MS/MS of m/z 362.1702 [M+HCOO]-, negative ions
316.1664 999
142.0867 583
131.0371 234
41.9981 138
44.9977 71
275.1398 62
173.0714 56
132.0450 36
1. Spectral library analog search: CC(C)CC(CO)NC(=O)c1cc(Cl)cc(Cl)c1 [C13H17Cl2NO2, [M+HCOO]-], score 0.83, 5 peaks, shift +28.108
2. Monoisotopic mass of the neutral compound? 317.1739
3. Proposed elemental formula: C17H23N3O3
4. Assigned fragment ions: 316.1664 C17H22N3O3-; 173.0714 C10H9N2O-; 142.0867 C7H12NO2-; 41.9981 CNO-
5. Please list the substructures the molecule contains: alcohol, urea, benzene ring
6. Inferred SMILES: Cc1noc(-c2ccccc2)c1NC(=O)NC(C)(C)C(C)(C)O
7. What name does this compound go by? 3-(3-hydroxy-2,3-dimethylbutan-2-yl)-1-(3-methyl-5-phenyl-1,2-oxazol-4-yl)urea
8. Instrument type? Orbitrap ID-X
9. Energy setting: stepped or merged NCE 15/20/60
